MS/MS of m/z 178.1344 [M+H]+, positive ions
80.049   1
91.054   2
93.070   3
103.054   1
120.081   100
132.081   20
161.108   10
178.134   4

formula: C10H15N3
fragments: 161.108 C10H13N2+, 132.081 C9H10N+, 120.081 C8H10N+
smiles: c1(CN)cccc(CN=C(C)N)c1
instrument: Orbitrap ID-X
collision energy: 30% (normalized)
